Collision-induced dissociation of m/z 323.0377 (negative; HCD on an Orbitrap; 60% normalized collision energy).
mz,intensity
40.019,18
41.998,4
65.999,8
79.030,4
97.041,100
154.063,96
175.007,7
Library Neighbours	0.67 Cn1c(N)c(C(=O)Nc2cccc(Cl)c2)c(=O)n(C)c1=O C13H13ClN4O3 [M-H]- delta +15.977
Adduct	[M-H]-
Neutral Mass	324.0448
Formula	C13H13ClN4O2S
Smiles	c1cc(Cl)ccc1NC(=S)Nc1cc(=O)n(C)c(=O)n1C
